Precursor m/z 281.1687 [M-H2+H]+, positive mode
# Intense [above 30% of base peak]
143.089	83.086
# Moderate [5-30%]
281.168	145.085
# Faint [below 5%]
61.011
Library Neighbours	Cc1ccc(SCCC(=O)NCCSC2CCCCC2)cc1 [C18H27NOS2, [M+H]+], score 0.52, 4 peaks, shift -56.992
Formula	C15H26N2OS
Groups	lactam; tertiary amine; thioether; pyrrolidine
Smiles	O=C1CC2(CCN(CCSC3CCCCC3)C2)CN1
Instrument	Bruker timsTOF Pro 2
Collision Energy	stepped 20/40/60 eV
Ccs	172.5
